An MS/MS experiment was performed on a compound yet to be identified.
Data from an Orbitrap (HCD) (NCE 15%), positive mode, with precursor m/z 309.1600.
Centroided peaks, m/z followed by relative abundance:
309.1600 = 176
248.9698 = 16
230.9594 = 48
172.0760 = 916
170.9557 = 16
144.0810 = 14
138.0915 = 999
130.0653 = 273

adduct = [M+H]+
precursor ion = C19H21N2O2+
formula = C19H20N2O2
groups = amide; methoxy; benzene ring; indole
smiles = COc1ccc(C)cc1NC(=O)CCc1cccc2[nH]ccc12
name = 3-(1H-INDOL-4-YL)-N-(2-METHOXY-5-METHYLPHENYL)PROPANAMIDE
